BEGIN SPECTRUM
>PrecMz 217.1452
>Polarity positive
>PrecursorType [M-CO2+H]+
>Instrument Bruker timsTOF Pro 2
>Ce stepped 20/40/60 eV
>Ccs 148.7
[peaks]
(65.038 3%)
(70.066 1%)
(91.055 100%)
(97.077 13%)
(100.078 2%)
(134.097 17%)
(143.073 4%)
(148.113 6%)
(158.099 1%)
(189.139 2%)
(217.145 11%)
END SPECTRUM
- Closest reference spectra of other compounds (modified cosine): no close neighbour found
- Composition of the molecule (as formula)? C13H16N4O2
- Peak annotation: 143.073 C10H9N+; 134.097 C9H12N+; 91.055 C7H7+
- Which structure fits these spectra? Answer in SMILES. OC(=O)C(c1ccccc1)N(C)Cc1cn(C)nn1
- Compound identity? 2-{methyl[(1-methyl-1H-1,2,3-triazol-4-yl)methyl]amino}-2-phenylacetic acid
